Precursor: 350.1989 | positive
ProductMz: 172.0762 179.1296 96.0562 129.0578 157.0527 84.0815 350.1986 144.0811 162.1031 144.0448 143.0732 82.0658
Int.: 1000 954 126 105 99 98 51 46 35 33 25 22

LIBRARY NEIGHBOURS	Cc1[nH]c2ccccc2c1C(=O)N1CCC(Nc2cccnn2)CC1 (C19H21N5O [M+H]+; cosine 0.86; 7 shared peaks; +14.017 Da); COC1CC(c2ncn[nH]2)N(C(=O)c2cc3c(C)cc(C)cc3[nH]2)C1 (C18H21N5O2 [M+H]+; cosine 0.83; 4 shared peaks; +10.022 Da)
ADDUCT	[M+H]+
CANDIDATE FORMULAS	C14H28ClF4N3 (+2.4 ppm), C12H25ClFN9 (+3.1 ppm), C20H23N5O (+3.9 ppm), C20H31NS2 (+5.2 ppm); 27 CHNOPSFCl formulas within 10 ppm
FORMULA	C20H23N5O
PRECURSOR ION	C20H24N5O+
SMILES	N(c1cccnn1)C1CCN(C(=O)c2c[nH]c3c(CC)cccc23)CC1
INSTRUMENT	Bruker timsTOF Pro 2
COLLISION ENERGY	stepped 20/40/60 eV
